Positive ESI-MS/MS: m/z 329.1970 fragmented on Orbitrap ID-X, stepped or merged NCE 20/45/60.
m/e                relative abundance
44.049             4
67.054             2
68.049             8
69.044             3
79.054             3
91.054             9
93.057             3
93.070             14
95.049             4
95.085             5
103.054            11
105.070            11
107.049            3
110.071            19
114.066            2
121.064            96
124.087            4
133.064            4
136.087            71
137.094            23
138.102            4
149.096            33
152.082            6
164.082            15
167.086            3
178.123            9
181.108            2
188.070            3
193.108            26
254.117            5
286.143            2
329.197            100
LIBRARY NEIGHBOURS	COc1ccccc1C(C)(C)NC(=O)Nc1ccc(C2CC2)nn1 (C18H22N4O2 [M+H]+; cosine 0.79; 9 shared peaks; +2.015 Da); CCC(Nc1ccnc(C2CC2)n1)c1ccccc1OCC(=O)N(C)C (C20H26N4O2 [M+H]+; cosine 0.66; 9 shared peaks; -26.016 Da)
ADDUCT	[M+H]+
FORMULA	C18H24N4O2
FRAGMENTS	149.096 C10H13O+; 136.087 C7H10N3+; 121.064 C8H9O+
DIAGNOSTIC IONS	91.054 = benzyl/tropylium
SMILES	CCOc1ccccc1CCNC(=O)C1CCc2nc(C)nn2C1
